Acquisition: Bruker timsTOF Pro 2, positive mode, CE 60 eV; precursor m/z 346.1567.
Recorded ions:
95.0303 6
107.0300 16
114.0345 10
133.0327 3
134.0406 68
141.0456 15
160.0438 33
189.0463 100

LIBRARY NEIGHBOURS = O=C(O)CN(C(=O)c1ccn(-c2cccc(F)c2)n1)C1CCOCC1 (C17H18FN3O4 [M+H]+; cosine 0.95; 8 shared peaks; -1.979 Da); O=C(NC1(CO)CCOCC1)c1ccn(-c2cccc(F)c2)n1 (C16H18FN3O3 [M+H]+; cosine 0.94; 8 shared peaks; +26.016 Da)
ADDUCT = [M+H]+
FORMULA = C18H20FN3O3
FRAGMENTS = 189.0463 C10H6FN2O+, 160.0438 C9H5FN2+, 95.0303 C6H4F+
SMILES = O=C(O)CCC1CCCCN1C(=O)c1ccn(-c2cccc(F)c2)n1
NAME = 3-{1-[1-(3-fluorophenyl)-1H-pyrazole-3-carbonyl]piperidin-2-yl}propanoic acid
